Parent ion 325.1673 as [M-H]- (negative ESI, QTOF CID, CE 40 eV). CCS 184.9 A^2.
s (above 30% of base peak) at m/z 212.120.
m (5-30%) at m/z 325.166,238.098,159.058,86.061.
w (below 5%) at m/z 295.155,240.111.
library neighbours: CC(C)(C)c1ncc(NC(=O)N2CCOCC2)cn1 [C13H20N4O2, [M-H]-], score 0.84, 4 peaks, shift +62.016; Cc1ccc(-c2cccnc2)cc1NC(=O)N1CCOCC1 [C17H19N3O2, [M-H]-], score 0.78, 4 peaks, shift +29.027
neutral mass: 326.1743
formula: C18H22N4O2
precursor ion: C18H21N4O2-
groups: urea, benzene ring, morpholine, pyrazole
smiles: Cc1c(C2CC2)nn(-c2ccccc2)c1NC(=O)N1CCOCC1
